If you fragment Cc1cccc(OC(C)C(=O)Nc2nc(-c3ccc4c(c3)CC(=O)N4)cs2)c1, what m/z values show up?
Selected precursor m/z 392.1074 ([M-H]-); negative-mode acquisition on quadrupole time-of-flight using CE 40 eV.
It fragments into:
|M/Z|Relative|annotation|
|-----|-----|-----|
|320.0878|41|C18H14N3OS-|
|284.0512|31|C14H10N3O2S-|
|257.0391|14|C13H9N2O2S-|
|256.0548|14|C13H10N3OS-|
|231.0232|5||
|229.0321|59||
|228.0242|22|C11H6N3OS-|
|215.0277|4|C11H7N2OS-|
|214.0336|9|C12H8NOS-|
|204.0119|5||
|203.0292|10|C10H7N2OS-|
|188.0171|17||
|157.0415|6||
|131.0614|15||
|107.0506|100|C7H7O-|
|95.0254|8||
Collision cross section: 206.6
